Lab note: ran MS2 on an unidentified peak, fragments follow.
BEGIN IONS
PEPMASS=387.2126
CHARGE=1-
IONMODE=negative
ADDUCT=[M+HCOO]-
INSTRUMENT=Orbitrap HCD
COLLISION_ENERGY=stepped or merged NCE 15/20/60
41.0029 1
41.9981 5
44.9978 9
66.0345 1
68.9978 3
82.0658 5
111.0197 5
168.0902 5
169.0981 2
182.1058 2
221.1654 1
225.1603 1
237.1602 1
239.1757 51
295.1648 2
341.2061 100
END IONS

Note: [M+HCOO]- assumed; M = 387.2126 - 44.9982 = 342.2144 Da.
14 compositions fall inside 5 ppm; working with C17H30N2O5 (-3.1 ppm; RDBE 4).
Fragment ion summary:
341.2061 C17H29N2O5-, loss of formic acid from the adduct (CH2O2)
239.1757 C13H23N2O2-, loss of C5H8O5
168.0902 C8H12N2O2-, loss of C10H19O5
82.0658 C5H8N-, loss of C13H23NO7
44.9978 CHO2-, loss of C17H30N2O5
41.9981 CNO-, loss of C17H31NO6; cyanate
Which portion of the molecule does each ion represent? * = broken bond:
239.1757 *C(*)C(=O)NC(CC(C)C)C(=O)NCCC(C)C
82.0658 *NC(*)CC(C)C
The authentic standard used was Aloxistatin, C17H30N2O5, SMILES C(=O)(NC(CC(C)C)C(=O)NCCC(C)C)C1OC1C(=O)OCC.
Heads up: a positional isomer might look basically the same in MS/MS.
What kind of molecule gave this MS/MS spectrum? Epoxides / Oxirane carboxylic acids and derivatives
